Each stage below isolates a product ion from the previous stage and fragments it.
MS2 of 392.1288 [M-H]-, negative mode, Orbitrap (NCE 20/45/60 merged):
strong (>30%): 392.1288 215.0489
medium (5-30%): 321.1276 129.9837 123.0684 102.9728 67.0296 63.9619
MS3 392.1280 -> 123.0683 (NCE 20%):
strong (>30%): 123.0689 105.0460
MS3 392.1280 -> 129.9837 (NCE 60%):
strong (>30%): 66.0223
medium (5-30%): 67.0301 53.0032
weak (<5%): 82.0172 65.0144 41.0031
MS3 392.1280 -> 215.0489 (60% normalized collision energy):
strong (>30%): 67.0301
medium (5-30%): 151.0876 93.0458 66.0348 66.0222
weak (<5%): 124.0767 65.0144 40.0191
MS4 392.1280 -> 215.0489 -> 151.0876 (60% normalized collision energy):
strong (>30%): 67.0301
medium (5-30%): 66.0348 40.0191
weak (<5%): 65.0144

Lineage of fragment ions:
C18H22N3O5S- -(C11H13N2O4S)-> C7H9NO-
C18H22N3O5S- -(C15H20NO3)-> C3H2N2O2S-
C18H22N3O5S- -(C10H11NO2)-> C8H11N2O3S- -(O2S)-> C8H11N2O-
formula: C18H23N3O5S
smiles: CN(c1cccc(CCC(=O)O)c1)S(=O)(=O)c1cnn(C2CCOCC2)c1
